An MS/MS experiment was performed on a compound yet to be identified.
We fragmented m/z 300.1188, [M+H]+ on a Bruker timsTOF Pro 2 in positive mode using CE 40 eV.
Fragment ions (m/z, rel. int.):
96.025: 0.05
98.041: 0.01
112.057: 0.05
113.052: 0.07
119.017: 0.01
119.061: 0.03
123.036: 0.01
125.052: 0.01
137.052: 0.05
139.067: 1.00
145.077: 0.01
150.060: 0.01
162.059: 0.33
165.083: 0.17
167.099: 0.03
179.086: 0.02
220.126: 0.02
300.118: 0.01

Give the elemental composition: C13H18FN3O2S
Present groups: tertiary amine; aniline nitrogen; pyridine; piperazine; aryl fluoride
Which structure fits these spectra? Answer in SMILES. O=S1(=O)CCC(N2CCN(c3ncccc3F)CC2)C1
